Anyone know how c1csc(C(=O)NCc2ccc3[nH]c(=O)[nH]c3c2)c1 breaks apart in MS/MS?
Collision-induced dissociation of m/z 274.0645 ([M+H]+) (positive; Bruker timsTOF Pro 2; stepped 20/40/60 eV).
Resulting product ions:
92.050 9
105.046 2 C6H5N2+
110.991 17 C5H3OS+
119.061 6 C7H7N2+
147.056 100 C8H7N2O+
274.065 54 C13H12N3O2S+
CCS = 172.0
